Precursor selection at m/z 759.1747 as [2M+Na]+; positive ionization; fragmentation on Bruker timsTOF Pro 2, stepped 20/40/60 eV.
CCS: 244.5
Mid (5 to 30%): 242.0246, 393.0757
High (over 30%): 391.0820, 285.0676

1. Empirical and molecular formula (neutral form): C16H15F3N4OS
2. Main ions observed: 242.0246 C11H7F3NS+
3. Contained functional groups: tertiary amine, benzene ring, thiazole, trifluoromethyl
4. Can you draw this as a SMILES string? Cc1nc(CN(C)Cc2csc(-c3ccc(C(F)(F)F)cc3)n2)no1
